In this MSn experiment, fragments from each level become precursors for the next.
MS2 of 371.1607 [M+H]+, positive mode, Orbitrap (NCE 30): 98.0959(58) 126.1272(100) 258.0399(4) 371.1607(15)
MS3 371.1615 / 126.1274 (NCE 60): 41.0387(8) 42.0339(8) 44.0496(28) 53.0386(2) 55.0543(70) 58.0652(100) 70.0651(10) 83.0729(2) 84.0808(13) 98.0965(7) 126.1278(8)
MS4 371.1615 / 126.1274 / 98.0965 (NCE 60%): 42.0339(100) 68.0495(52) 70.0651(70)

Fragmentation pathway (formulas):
C21H27N2S2+, minus C13H11NS2 gives C8H16N+, minus C2H4 gives C6H12N+
- Which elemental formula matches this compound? C21H26N2S2
- So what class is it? Organoheterocyclic compounds > Benzothiazines > Phenothiazines
- Propose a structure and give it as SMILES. CSc1ccc2c(c1)N(CCC1CCCCN1C)c1ccccc1S2
- What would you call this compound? thioridazine
